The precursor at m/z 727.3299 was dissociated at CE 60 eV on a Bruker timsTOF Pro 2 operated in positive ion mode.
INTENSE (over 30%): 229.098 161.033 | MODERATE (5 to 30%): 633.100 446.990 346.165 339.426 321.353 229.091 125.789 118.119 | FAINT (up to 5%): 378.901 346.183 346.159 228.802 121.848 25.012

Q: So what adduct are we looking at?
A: [2M+H]+
Q: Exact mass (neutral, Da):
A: 363.1617
Q: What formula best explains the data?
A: C18H25N3O3S
Q: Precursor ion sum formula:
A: C36H51N6O6S2+
Q: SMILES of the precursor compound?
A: CSC(CO)C(C)NC(=O)c1ccc2c(c1)[nH]c(=O)n2C1CCCC1
